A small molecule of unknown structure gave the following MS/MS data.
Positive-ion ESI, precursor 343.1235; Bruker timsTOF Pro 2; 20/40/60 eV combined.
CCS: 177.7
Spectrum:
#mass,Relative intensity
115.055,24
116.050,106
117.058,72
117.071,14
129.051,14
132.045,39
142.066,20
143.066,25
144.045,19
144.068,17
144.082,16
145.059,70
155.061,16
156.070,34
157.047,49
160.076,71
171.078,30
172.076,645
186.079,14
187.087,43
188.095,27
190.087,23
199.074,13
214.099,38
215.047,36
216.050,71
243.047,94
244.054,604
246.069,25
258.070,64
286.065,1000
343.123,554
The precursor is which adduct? [M+H]+. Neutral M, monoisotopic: 342.1150. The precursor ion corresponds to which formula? C17H19N4O2S+. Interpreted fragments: 286.065 C14H12N3O2S+, 258.070 C13H12N3OS+, 244.054 C12H10N3OS+, 214.099 C12H12N3O+. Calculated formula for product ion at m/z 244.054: C12H10N3OS+. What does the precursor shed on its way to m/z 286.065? C3H7N. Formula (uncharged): C17H18N4O2S. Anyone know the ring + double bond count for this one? 11. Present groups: amide, methoxy, thioether, benzene ring, pyridine. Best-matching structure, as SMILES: COc1ccc2c(C)cc3nnc(SCC(=O)NC4CC4)n3c2c1.
